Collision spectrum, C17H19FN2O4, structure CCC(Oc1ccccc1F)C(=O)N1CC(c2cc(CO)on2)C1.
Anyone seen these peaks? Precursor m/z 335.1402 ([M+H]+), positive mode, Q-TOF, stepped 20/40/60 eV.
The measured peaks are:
- 335.141  100 (C17H20FN2O4+)
- 209.093  73 (C10H13N2O3+)
- 155.082  72
- 126.056  55
- 153.072  50 (C9H10FO+)
- 224.116  49
- 125.041  43 (C7H6FO+)
- 181.062  38
- 82.029  25 (C4H4NO+)
- 195.114  25
- 223.108  20
- 83.030  15 (C5H4F+)
- 111.025  14 (C6H4FO+)
- 167.082  10
- 80.050  9 (C5H6N+)
- 97.046  9 (C6H6F+)
- 108.045  8
- 95.030  7 (C6H4F+)
- 77.039  5 (C6H5+)
- 68.050  4 (C4H6N+)
CCS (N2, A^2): 178.8
